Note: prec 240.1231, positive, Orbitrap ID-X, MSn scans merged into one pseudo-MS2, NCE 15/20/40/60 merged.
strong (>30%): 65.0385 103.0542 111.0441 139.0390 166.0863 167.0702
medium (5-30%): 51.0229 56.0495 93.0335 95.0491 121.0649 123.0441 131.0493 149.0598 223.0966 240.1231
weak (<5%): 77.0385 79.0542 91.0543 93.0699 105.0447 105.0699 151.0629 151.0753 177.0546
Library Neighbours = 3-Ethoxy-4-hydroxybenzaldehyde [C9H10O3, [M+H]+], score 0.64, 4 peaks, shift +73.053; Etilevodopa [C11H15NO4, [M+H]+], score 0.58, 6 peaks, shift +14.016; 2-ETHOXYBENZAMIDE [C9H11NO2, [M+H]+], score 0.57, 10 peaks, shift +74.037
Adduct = [M+H]+
Candidate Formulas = C12H17NO4 (+0.3 ppm), C7H18ClN5O2 (+3.9 ppm), C9H18FNO5 (-4.5 ppm); 5 CHNOPSFCl formulas within 5 ppm
Formula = C12H17NO4
Fragments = 167.0702 C9H11O3+; 166.0863 C9H12NO2+; 65.0385 C5H5+
Rdbe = 5
Class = Phenethylamines
Smiles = CCOC(=O)C(C)(N)Cc1ccc(O)c(O)c1
Name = Methyldopate
